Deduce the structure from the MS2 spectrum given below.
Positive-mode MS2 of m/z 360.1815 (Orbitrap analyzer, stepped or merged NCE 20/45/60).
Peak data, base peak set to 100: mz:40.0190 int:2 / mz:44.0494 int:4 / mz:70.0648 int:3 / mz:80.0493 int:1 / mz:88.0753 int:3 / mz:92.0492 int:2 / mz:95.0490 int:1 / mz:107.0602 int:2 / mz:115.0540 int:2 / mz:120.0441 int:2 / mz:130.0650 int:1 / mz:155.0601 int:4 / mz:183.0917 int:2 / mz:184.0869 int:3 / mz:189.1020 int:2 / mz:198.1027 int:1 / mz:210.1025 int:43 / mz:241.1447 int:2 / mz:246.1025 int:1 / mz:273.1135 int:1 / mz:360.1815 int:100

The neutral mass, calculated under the [M+H]+ assumption, is 360.1815 - 1.0073 = 359.1742 Da.
Accurate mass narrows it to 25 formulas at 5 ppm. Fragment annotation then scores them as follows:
C21H21N5O -1.1 ppm, 98%
C18H22FN5O2 -4.3 ppm, 95%
C9H24F2N9O2P -4.6 ppm, 83%
Fragment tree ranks C21H21N5O first (-1.1 ppm, RDBE 14).
Diagnostic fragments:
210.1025 C13H12N3+, loss of C8H10N2O
155.0601 C10H7N2+, loss of C11H15N3O
44.0494 C2H6N+, loss of C19H16N4O
Cleaved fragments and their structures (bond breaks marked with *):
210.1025 *C1CN(c2ccc(-c3ccccc3)nn2)C1
155.0601 *c1ccc(-c2ccccc2)nn1
The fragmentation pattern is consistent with N(C)(C(=O)Cc1cccnc1)C1CN(c2ccc(-c3ccccc3)nn2)C1, formula C21H21N5O.
